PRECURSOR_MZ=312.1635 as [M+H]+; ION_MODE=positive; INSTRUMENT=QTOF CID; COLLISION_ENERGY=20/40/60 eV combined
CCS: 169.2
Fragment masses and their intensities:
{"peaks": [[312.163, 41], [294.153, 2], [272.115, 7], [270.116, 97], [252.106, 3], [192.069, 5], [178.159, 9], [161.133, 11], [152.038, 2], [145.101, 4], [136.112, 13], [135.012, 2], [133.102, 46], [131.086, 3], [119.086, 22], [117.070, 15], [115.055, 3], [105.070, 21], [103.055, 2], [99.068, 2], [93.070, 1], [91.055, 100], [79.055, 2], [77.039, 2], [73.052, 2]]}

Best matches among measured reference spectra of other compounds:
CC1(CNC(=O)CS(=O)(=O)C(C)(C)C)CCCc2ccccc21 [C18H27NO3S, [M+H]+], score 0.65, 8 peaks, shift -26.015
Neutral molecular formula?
C16H25NO3S
Key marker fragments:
91.055 = benzyl/tropylium
Functional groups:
amide; sulfone; benzene ring
Name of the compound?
2-(ethanesulfonyl)-N-{3-[4-(propan-2-yl)phenyl]propyl}acetamide
SMILES:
O=C(CS(=O)(=O)CC)NCCCc1ccc(C(C)C)cc1
